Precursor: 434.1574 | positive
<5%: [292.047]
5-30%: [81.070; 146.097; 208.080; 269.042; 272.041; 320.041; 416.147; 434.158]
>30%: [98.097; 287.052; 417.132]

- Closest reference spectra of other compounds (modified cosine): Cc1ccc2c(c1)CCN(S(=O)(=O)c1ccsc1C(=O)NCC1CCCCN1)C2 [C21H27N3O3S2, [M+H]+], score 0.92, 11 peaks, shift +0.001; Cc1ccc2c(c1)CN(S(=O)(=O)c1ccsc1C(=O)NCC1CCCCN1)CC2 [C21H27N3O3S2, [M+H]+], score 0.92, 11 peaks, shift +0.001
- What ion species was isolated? [M+H]+
- Which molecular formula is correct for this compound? C21H27N3O3S2
- Which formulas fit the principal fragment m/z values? 417.132 C21H25N2O3S2+, 320.041 C15H14NO3S2+, 208.080 C11H14NOS+, 146.097 C10H12N+, 98.097 C6H12N+
- What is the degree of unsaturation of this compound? 10
- Putative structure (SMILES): Cc1cccc2c1CN(S(=O)(=O)c1ccsc1C(=O)NCC1CCCCN1)CC2
- Instrument: Bruker timsTOF Pro 2
- CE: 40 eV
- CCS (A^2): 196.1
